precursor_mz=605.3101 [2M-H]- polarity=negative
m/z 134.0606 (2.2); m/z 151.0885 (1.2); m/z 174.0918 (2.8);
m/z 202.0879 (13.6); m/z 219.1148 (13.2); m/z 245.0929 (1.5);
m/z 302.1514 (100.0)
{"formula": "C16H21N3O3", "precursor_ion": "C32H41N6O6-", "smiles": "C=CCNC(=O)NC(C)c1ccc2c(c1)OC(CC)C(=O)N2", "name": "1-[1-(2-ethyl-3-oxo-3,4-dihydro-2H-1,4-benzoxazin-7-yl)ethyl]-3-(prop-2-en-1-yl)urea", "instrument": "Bruker timsTOF Pro 2", "collision_energy": "stepped 20/40/60 eV", "ccs": "250.2"}
